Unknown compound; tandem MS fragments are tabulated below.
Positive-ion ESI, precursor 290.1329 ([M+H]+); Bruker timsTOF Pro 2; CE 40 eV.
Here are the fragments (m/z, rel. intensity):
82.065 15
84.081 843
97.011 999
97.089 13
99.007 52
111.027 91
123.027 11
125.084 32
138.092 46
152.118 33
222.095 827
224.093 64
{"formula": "C15H19N3OS", "smiles": "s1ccc(CCC(=O)N2CCCC2Cn2cccn2)c1"}
